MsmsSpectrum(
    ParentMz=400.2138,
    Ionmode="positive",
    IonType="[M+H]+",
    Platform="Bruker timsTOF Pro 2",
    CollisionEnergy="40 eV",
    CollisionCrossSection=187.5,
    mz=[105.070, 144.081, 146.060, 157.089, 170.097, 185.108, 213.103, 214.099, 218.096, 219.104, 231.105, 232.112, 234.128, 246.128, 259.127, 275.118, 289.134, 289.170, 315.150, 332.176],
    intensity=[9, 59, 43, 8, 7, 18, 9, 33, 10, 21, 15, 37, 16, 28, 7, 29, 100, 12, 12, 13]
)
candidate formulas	C24H25N5O (+1.5 ppm), C18H27F2N5O3 (-4.2 ppm), C16H32F2N3O4P (-8.3 ppm); 60 CHNOPSFCl formulas within 10 ppm
formula	C24H25N5O
fragments	289.134 C19H17N2O+, 275.118 C18H15N2O+, 214.099 C12H12N3O+, 146.060 C9H8NO+, 144.081 C10H10N+
groups	urea, benzene ring, indole, imidazole
smiles	O=C(NCc1cccc(Cn2ccnc2)c1)N1CCCn2c(cc3ccccc32)C1
name	N-({3-[(1H-imidazol-1-yl)methyl]phenyl}methyl)-1H,2H,3H,4H,5H-[1,4]diazepino[1,2-a]indole-2-carboxamide
